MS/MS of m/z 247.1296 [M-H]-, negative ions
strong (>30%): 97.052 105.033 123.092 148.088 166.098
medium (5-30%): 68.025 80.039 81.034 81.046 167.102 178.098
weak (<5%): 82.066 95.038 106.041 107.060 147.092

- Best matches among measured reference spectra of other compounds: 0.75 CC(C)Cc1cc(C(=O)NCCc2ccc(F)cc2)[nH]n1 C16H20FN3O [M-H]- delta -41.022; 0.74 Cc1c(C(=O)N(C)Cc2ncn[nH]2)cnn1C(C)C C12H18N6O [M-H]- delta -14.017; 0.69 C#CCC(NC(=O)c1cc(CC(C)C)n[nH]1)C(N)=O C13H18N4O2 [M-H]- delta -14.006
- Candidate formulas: C13H25ClS (+1.3 ppm), C6H16F4N6 (-1.5 ppm), C11H24N2S2 (-4.9 ppm), C11H16N6O (-6.8 ppm), C13H19F3O (-7.8 ppm); 9 CHNOPSFCl formulas within 10 ppm
- What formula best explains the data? C11H16N6O
- Write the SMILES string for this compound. CC(C)Cc1cc(C(=O)NCc2nnc[nH]2)[nH]n1
- Record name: 3-(2-methylpropyl)-N-[(4H-1,2,4-triazol-3-yl)methyl]-1H-pyrazole-5-carboxamide
- MS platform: Bruker timsTOF Pro 2
- Which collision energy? 40 eV
- Collision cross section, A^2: 161.9
